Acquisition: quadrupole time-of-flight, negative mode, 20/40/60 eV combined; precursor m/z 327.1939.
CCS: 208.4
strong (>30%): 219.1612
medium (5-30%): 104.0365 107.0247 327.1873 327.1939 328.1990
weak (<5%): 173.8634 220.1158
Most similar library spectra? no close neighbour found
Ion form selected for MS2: [M-H]-
Molecular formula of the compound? C17H24N6O
Label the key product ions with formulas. 219.1612 C12H19N4-; 107.0247 C5H3N2O-; 104.0365 C6H4N2-
Which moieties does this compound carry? amide, pyrrolidine, imidazole
Which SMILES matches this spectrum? CC(C)c1n[nH]c(C2CN(C(=O)Cn3ccnc3)CC2C2CC2)n1
